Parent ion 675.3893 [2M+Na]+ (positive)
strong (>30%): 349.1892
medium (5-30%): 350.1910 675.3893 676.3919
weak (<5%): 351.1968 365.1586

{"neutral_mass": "326.1994", "formula": "C20H26N2O2", "instrument": "Bruker timsTOF Pro 2", "collision_energy": "20 eV", "ccs": "272.4"}
